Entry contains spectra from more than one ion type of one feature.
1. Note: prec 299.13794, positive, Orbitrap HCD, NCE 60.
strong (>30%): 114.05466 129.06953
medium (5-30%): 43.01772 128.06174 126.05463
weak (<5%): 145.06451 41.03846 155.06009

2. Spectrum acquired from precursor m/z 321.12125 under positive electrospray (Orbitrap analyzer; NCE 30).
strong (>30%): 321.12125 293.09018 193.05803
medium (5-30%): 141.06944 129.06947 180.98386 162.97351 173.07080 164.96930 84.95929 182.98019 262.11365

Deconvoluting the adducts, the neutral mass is 298.1307 from 299.13794 as [M+H]+; 298.1320 from 321.12125 as [M+Na]+.
formula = C17H18N2O3
fragments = from the [M+H]+ precursor, 129.06953 C10H9+; 128.06174 C10H8+; 126.05463 C6H8NO2+; 114.05466 C5H8NO2+; 43.01772 C2H3O+
smiles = Cc1cc(COCC(=O)N2C3CCC2c2ccccc23)no1
